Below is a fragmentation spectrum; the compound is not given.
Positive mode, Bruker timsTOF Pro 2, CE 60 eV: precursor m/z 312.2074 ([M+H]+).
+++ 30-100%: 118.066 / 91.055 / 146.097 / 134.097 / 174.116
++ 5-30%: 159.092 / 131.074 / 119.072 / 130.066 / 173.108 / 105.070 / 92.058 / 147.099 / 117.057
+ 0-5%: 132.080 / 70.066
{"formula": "C19H25N3O", "smiles": "Cc1cccc(N2CCN(Cc3noc4c3CCCC4)CC2)c1"}
